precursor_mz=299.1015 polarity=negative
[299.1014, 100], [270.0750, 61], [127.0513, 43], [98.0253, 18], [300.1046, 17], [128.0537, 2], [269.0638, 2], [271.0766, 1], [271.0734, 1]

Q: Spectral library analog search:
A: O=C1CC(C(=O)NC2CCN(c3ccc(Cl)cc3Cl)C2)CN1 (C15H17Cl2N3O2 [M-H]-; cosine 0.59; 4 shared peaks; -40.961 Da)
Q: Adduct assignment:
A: [M-H]-
Q: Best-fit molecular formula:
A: C14H15F3N2O2
Q: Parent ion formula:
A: C14H14F3N2O2-
Q: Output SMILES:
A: Cc1cc(C(F)(F)F)ccc1CNC(=O)C1CNC(=O)C1
Q: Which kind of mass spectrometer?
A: Bruker timsTOF Pro 2
Q: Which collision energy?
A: 20 eV
Q: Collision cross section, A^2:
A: 169.3
